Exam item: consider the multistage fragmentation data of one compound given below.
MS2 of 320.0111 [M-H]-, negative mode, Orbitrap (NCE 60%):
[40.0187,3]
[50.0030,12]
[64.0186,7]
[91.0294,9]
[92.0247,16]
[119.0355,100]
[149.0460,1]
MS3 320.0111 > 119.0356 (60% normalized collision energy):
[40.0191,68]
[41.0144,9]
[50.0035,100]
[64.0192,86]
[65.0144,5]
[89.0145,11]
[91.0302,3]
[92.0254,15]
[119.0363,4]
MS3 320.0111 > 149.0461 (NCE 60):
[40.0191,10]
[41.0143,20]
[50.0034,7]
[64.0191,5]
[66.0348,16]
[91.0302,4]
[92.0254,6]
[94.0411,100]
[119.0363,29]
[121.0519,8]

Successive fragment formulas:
C13H8Cl2N5O- -(C8H5Cl2NO)-> C5H3N4-
C13H8Cl2N5O- -(C7H3Cl2N)-> C6H5N4O-
{"formula": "C13H9Cl2N5O", "smiles": "O=C(NCc1ccc(Cl)cc1Cl)c1ccc2nncn2n1"}
